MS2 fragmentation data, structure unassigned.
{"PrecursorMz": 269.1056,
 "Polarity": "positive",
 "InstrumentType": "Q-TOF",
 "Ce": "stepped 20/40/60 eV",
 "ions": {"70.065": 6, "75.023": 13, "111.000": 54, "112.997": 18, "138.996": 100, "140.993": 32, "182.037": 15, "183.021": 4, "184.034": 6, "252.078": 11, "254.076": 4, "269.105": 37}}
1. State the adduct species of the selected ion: [M+H]+
2. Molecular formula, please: C13H17ClN2O2
3. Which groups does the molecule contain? amide; primary amine; benzene ring; morpholine; aryl chloride
4. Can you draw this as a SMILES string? c1ccc(C(=O)N2CCOC(C(C)N)C2)c(Cl)c1
